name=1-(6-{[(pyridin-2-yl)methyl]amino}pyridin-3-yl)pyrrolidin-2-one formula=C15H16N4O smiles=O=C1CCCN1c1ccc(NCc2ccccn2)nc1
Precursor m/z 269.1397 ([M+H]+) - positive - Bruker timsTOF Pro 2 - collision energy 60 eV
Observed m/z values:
- high (above 30% of base peak): 122.0715 [C6H8N3+]
- mid (5-30%): 93.0451 [C5H5N2+],94.0530 [C5H6N2+],95.0607 [C5H7N2+],105.0448 [C6H5N2+]
- low (below 5%): 68.0495 [C4H6N+],78.0339 [C5H4N+],81.0447,82.0524,92.0500 [C6H6N+],93.0571 [C6H7N+]
CCS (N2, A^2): 161.9
